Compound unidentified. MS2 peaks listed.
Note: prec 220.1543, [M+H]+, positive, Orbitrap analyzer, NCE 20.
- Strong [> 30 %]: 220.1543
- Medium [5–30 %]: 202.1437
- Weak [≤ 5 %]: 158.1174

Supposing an [M+H]+ ion, M works out to 220.1543 - 1.0073 = 219.1470 Da.
Only C10H21NO4 is consistent with the accurate mass at 5 ppm (-0.2 ppm, RDBE 1).
Formulas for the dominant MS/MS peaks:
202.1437 C10H20NO3+, loss of water (H2O)
158.1174 C8H16NO2+, loss of C2H6O2
So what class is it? Organoheterocyclic compounds > Piperidines
Verdict: Miglustat, formula C10H21NO4, SMILES CCCCN1CC(O)C(O)C(O)C1CO.
